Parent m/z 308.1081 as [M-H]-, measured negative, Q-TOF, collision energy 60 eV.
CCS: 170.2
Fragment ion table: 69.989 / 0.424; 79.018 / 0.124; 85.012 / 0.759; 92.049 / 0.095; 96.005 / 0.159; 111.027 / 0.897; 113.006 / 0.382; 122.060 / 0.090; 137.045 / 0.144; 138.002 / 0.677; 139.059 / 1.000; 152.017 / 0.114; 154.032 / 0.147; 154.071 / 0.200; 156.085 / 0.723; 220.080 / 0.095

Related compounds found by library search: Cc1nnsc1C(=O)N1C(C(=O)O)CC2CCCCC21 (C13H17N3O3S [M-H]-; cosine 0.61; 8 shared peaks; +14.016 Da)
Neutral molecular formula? C14H19N3O3S
Any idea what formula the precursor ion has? C14H18N3O3S-
Determine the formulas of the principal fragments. 122.060 C7H8NO-; 92.049 C6H6N-; 79.018 C5H3O-
Give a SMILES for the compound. CCc1nnsc1C(=O)N1C(C(=O)O)CC2CCCCC21
